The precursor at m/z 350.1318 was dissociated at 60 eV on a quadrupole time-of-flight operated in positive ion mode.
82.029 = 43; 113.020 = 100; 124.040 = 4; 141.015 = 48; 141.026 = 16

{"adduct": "[M+H]+", "formula": "C17H17F2N3O3", "smiles": "Cc1noc(C)c1C(=O)N1CCN(C(=O)c2ccc(F)c(F)c2)CC1"}
